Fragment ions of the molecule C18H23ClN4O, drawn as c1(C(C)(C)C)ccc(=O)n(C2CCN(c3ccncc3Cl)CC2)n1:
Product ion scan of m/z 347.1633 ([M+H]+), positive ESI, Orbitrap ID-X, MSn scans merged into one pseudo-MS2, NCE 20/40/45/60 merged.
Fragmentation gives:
|| peak_mz || rel_int || assignment ||
|| 347.1629 || 100 || C18H24ClN4O+ ||
|| 141.0213 || 61 || C6H6ClN2+ ||
|| 195.0683 || 59 || C10H12ClN2+ ||
|| 219.1492 || 48 || C13H19N2O+ ||
|| 153.1021 || 27 || C8H13N2O+ ||
|| 191.1178 || 26 || C11H15N2O+ ||
|| 78.0337 || 19 || C5H4N+ ||
|| 67.0541 || 14 || C5H7+ ||
